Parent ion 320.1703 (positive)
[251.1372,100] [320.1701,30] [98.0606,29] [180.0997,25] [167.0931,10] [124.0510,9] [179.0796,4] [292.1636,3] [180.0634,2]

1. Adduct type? [M+H]+
2. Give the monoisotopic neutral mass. 319.1620
3. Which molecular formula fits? C13H20F3N5O
4. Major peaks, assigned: 251.1372 C11H18F3N2O+, 180.0997 C8H13F3N+, 98.0606 C5H8NO+
5. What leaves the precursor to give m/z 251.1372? C2H3N3
6. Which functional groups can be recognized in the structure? amide; tertiary amine; piperazine; trifluoromethyl
7. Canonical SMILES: CC1(C)CN(CC(F)(F)F)CCN1C(=O)CCn1ccnn1
8. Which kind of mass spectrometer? Bruker timsTOF Pro 2
9. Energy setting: 20 eV
10. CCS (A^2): 167.4
